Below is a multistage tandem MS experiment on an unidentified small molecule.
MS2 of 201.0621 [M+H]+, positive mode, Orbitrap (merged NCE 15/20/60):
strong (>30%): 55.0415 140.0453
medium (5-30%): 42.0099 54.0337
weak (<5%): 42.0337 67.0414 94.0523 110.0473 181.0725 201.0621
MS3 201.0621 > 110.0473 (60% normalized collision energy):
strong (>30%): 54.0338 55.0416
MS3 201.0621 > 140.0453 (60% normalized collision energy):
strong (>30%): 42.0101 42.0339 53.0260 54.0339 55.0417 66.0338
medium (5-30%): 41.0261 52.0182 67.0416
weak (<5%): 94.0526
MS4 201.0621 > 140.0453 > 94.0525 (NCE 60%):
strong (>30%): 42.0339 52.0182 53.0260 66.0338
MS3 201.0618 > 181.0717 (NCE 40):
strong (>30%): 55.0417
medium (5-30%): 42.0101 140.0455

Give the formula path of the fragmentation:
C6H9N4O4+ -(CH3N2O3)-> C5H6N2O+
C6H9N4O4+ -(CH3NO2)-> C5H6N3O2+ -(NO2)-> C5H6N2+
Q: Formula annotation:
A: C6H8N4O4
Q: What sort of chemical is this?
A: Organoheterocyclic compounds > Azoles > Imidazoles
Q: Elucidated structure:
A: Cn1c([N+](=O)[O-])cnc1COC(N)=O
Q: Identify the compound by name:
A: ronidazole
